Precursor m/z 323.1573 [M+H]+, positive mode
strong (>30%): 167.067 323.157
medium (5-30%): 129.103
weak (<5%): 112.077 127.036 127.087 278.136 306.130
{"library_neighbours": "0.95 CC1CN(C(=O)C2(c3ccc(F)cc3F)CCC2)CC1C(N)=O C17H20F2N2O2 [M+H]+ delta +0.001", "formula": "C17H20F2N2O2", "fragments": "167.067 C10H9F2+, 129.103 C6H13N2O+, 127.036 C7H5F2+", "rdbe": "8", "smiles": "CC1CN(C(=O)C2(c3c(F)cccc3F)CCC2)CC1C(N)=O", "instrument": "Bruker timsTOF Pro 2", "collision_energy": "20 eV", "ccs": "166.5"}
